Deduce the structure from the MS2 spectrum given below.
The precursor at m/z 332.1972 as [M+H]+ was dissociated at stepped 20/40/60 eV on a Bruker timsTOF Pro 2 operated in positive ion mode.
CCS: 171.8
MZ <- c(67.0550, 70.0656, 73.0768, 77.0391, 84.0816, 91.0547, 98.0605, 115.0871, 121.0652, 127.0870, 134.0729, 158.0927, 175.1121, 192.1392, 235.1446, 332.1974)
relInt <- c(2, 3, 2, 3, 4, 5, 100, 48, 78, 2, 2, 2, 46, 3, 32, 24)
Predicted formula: C18H25N3O3. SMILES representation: COc1ccc(C2(CNC(=O)NC3CC(=O)N(C)C3)CCC2)cc1.
